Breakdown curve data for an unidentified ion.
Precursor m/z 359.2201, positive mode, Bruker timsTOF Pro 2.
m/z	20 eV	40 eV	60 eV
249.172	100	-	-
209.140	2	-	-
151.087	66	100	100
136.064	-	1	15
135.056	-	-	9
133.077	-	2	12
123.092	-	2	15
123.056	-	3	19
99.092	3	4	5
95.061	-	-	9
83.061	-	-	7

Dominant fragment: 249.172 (C13H21N4O+) at low energy, 151.087 (C8H11N2O+) at high energy.
Adduct: [M+H]+
Fragments: 249.172 C13H21N4O+; 151.087 C8H11N2O+; 133.077 C8H9N2+; 123.092 C7H11N2+; 123.056 C6H7N2O+
Formula: C18H26N6O2
Smiles: Cc1n[nH]c(C(C)C)c1C(=O)N1CCN(C)C(c2nc(C3CC3)no2)C1
